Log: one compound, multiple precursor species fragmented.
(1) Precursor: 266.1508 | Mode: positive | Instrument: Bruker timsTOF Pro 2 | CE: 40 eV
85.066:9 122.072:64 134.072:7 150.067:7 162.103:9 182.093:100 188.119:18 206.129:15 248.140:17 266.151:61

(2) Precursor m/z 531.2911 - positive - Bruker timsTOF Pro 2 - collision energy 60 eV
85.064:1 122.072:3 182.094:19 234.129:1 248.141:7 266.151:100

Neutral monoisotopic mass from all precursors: 265.1435 from 266.1508 as [M+H]+; 265.1419 from 531.2911 as [2M+H]+.
1. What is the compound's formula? C13H19N3O3
2. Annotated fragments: from the [2M+H]+ precursor, 266.151 C13H20N3O3+; 248.141 C13H18N3O2+; 182.094 C8H12N3O2+
3. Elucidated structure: COC(=O)C1CCn2c(nnc2C2CCCCO2)C1
